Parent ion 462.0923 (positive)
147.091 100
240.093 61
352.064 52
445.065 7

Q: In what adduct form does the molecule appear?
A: [M+NH4]+
Q: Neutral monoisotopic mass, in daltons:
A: 444.0580
Q: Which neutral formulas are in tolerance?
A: C18H21ClN2O5S2 (+1.0 ppm), C19H8N8O6 (+4.0 ppm), C26H14ClFO4 (+4.5 ppm); 194 CHNOPSFCl formulas within 5 ppm
Q: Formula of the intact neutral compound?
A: C18H21ClN2O5S2
Q: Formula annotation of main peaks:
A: 445.065 C18H22ClN2O5S2+, 352.064 C16H17ClN2O3S+, 147.091 C9H11N2+
Q: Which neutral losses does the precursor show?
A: H3N (ammonia from the adduct) to 445.065
Q: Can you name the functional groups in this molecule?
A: methoxy; aniline nitrogen; sulfonamide; benzene ring; aryl chloride
Q: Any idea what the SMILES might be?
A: CCS(=O)(=O)N1CCCc2cc(NS(=O)(=O)c3cc(Cl)ccc3OC)ccc21
Q: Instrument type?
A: Orbitrap ID-X
Q: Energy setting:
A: stepped or merged NCE 15/20/60
